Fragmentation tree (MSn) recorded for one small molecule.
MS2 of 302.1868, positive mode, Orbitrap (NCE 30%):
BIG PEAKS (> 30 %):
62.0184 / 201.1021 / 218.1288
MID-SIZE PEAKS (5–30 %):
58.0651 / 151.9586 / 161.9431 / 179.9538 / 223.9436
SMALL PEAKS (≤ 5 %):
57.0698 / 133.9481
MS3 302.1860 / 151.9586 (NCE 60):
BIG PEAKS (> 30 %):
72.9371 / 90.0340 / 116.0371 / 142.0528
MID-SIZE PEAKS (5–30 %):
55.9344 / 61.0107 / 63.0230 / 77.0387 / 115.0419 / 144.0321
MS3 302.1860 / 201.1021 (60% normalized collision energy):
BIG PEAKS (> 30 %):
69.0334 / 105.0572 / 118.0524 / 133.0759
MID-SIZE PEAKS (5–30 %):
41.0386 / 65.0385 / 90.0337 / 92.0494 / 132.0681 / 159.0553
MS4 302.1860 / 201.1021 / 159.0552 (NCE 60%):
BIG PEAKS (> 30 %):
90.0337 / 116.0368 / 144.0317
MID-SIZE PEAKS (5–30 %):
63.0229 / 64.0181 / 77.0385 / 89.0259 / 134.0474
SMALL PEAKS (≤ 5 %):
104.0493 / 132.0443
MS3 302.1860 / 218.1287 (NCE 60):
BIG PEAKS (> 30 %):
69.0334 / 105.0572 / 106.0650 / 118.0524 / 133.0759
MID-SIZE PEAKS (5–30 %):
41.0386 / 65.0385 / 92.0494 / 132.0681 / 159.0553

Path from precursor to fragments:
C17H24N3O2+, minus C5H11NO gives C12H13N2O+, minus C3H6 gives C9H7N2O+
C17H24N3O2+, minus C5H8O gives C12H16N3O+
What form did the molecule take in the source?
[M+H]+
What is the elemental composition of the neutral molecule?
C17H23N3O2
Candidate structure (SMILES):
CCCCC(=O)NN=C(C)c1cccc(NC(=O)C2CC2)c1
